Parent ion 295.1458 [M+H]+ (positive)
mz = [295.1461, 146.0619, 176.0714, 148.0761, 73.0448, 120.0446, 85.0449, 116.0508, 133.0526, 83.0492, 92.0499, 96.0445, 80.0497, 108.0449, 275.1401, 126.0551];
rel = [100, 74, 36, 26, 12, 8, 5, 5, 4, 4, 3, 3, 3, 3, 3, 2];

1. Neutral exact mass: 294.1380
2. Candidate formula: C15H19FN2O3
3. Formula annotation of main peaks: 148.0761 C9H10NO+, 146.0619 C6H9FNO2+, 120.0446 C7H6NO+, 85.0449 C5H6F+, 73.0448 C4H6F+
4. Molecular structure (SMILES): CN1CCOc2ccc(C(=O)N3CCC(F)(CO)C3)cc21
5. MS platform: Bruker timsTOF Pro 2
6. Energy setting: 20/40/60 eV combined
7. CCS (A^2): 167.8
